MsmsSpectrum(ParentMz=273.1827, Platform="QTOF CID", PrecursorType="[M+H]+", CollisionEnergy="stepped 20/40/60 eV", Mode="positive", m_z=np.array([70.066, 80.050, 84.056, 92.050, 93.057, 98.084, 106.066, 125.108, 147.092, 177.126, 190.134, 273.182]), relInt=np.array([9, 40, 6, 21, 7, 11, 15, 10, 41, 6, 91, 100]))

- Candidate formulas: C16H23F3 (+0.9 ppm), C14H20N6 (+1.8 ppm), C11H21FN6O (-2.4 ppm), C13H24F4O (-3.3 ppm), C13H24N2O4 (+6.7 ppm); 8 CHNOPSFCl formulas within 10 ppm
- Identify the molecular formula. C14H20N6
- Determine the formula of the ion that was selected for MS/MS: C14H21N6+
- Give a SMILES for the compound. Cn1nncc1CN1CCN(Cc2ccncc2)CC1
- Compound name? 1-[(1-methyl-1H-1,2,3-triazol-5-yl)methyl]-4-[(pyridin-4-yl)methyl]piperazine
